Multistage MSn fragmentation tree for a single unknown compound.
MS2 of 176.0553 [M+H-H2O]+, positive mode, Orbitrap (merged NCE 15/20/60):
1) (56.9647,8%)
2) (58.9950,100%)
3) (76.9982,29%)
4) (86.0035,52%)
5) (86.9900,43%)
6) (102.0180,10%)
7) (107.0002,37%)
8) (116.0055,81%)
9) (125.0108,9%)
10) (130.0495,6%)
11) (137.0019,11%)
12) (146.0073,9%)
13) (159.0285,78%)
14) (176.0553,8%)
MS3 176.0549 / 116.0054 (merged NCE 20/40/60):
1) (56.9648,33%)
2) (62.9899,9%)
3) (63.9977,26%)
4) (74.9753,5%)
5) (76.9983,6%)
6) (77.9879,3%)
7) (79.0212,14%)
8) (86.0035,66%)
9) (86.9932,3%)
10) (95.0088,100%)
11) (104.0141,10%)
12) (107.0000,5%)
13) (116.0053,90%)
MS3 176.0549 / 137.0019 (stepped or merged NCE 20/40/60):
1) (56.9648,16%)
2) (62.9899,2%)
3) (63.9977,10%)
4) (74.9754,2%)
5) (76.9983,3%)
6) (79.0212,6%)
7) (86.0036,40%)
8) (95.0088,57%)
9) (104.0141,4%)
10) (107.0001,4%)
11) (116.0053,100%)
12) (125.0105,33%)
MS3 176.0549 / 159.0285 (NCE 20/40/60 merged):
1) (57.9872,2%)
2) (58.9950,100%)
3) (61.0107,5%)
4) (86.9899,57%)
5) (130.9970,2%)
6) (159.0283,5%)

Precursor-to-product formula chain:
C5H11BNO3S+, minus H3N gives C5H8BO3S+
Formula: C5H12BNO4S
Class: Amino acids, peptides, and analogues
Smiles: OC(=O)C(N)CSCCB(O)O
Name: S-(2-boronoethyl)-L-cysteine
